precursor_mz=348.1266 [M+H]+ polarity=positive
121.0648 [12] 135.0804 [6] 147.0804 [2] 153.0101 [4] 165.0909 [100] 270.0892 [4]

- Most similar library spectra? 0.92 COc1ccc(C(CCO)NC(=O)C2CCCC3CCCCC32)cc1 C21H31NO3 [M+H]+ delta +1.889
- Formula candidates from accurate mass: C18H21NO4S (+0.6 ppm), C11H16ClF2N9 (+2.3 ppm), C13H28Cl2NO3P (+2.7 ppm), C19H17N5S (-3.3 ppm), C15H19F2NO6 (+3.7 ppm); 36 CHNOPSFCl formulas within 5 ppm
- Neutral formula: C18H21NO4S
- Precursor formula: C18H22NO4S+
- Which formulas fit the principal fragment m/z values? 165.0909 C10H13O2+, 135.0804 C9H11O+, 121.0648 C8H9O+
- Annotation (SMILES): COc1ccc(C(CCO)NC(=O)c2cc3c(s2)CCOC3)cc1
- Which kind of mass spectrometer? Orbitrap ID-X
- CE: 15% (normalized)
